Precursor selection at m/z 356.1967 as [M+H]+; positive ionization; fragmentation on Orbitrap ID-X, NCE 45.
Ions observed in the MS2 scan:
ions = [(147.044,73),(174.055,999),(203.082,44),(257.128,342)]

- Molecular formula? C20H25N3O3
- What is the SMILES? N1(C2CCCN(CCN3C(=O)c4ccccc4C3=O)C2)CCCCC1=O
